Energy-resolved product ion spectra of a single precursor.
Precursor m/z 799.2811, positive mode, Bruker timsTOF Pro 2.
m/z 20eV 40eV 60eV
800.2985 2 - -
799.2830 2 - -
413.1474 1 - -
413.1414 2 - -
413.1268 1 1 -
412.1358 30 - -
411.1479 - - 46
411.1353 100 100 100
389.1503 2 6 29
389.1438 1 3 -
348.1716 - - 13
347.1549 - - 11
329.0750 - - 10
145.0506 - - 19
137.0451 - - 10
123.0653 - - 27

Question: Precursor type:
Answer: [2M+Na]+
Question: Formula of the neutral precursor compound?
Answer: C20H24N2O4S
Question: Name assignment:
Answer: 4-(azepane-1-carbonyl)-N-(2-methoxyphenyl)benzene-1-sulfonamide
Question: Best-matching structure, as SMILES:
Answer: O=C(c1ccc(S(=O)(=O)Nc2ccccc2OC)cc1)N1CCCCCC1
